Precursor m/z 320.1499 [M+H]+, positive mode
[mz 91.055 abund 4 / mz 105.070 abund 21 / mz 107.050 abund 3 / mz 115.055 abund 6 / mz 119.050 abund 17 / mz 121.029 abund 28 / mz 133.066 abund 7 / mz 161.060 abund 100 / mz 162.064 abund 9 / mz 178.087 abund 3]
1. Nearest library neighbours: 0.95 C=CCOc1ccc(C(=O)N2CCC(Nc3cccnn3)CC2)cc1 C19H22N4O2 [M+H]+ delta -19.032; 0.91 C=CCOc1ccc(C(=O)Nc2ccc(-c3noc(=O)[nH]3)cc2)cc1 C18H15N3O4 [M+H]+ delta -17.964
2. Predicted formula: C17H21NO5
3. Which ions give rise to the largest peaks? 178.087 C10H12NO2+, 161.060 C10H9O2+, 133.066 C9H9O+, 121.029 C7H5O2+, 119.050 C8H7O+, 115.055 C9H7+, 105.070 C8H9+, 91.055 C7H7+
4. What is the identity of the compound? 2-{4-[4-(prop-2-en-1-yloxy)benzamido]oxan-4-yl}acetic acid
5. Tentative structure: C1COCCC1(CC(=O)O)NC(=O)c1ccc(OCC=C)cc1
6. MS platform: Bruker timsTOF Pro 2
7. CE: 40 eV
8. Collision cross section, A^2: 176.9
